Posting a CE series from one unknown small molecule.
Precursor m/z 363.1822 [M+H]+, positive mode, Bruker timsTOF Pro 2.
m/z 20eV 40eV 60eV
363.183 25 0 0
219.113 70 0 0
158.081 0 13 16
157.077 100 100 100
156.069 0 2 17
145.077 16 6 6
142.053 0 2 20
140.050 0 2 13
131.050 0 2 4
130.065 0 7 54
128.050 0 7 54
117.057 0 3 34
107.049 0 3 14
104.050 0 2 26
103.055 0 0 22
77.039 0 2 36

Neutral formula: C21H22N4O2
Structure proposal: CN(Cc1cnn(-c2ccccc2)c1)C(=O)NCC1Cc2ccccc2O1
